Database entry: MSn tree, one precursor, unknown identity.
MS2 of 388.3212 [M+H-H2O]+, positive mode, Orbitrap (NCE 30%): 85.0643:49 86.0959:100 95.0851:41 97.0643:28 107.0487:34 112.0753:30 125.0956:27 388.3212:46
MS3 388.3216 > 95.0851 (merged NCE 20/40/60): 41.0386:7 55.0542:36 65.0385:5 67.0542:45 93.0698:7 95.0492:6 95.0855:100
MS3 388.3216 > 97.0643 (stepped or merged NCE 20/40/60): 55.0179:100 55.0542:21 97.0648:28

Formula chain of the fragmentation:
C25H42NO2+ -(C18H31NO2)-> C7H11+
C25H42NO2+ -(C19H33NO)-> C6H9O+
formula: C25H43NO3
smiles: C1CCCN(C(=O)C=CC=CCCCCCCCC(C=CCCCCC)OO)C1
